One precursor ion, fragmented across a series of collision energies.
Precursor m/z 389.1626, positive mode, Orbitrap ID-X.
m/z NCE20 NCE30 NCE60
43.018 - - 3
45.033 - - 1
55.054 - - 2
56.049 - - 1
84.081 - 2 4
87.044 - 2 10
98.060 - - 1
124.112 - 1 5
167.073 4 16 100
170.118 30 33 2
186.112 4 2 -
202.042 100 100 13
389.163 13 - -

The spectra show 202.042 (C12H9ClN+) as the strongest signal at low energy, with 167.073 (C12H9N+) taking its place at high energy.
- Precursor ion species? [M+H]+
- Major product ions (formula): 202.042 C12H9ClN+; 170.118 C9H16NO2+; 167.073 C12H9N+; 87.044 C4H7O2+
- Formula: C21H25ClN2O3
- Which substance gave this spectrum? Bepotastine
- Structure, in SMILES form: C1CC(OC(c2ccc(Cl)cc2)c2ccccn2)CCN1CCCC(=O)O
